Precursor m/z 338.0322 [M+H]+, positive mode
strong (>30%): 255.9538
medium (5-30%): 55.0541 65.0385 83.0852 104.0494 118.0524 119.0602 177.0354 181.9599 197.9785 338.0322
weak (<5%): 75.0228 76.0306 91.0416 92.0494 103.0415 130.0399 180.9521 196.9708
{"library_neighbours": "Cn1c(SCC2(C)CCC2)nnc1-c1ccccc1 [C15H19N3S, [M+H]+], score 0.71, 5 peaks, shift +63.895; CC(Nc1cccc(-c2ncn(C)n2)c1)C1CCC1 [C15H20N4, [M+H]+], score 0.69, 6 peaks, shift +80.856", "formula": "C14H16BrN3S", "fragments": "255.9538 C8H7BrN3S+, 177.0354 C8H7N3S+, 83.0852 C6H11+, 55.0541 C4H7+", "rdbe": "8", "smiles": "[nH]1nc(-c2ccccc2Br)n(C2CCCCC2)c1=S", "instrument": "Orbitrap ID-X, MSn scans merged into one pseudo-MS2", "collision_energy": "stepped or merged NCE 20/30/40/60"}
